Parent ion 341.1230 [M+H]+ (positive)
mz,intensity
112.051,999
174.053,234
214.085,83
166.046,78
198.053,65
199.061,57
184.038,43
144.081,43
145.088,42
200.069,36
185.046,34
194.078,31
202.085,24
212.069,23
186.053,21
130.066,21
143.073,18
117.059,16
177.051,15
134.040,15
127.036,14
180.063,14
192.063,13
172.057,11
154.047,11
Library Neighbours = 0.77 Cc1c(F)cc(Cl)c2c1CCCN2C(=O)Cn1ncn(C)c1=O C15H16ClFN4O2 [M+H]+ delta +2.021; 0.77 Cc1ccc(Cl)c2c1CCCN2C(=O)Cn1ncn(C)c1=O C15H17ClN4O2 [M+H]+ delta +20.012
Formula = C15H15F3N4O2
Groups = amide; benzene ring; trifluoromethyl
Smiles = Cn1cnn(CC(=O)N2CCCc3c2cccc3C(F)(F)F)c1=O
Instrument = Bruker timsTOF Pro 2
Collision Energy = 60 eV
Ccs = 171.5
